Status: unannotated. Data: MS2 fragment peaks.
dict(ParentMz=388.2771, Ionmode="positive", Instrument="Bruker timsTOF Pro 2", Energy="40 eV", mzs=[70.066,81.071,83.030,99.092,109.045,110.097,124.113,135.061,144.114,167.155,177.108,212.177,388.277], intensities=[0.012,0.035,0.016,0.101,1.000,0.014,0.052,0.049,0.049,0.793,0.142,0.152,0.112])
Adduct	[M+H]+
Formula	C23H34FN3O
Name	N-[cyclopentyl(4-fluorophenyl)methyl]-2-(4-cyclopentylpiperazin-1-yl)acetamide
Smiles	O=C(CN1CCN(C2CCCC2)CC1)NC(c1ccc(F)cc1)C1CCCC1
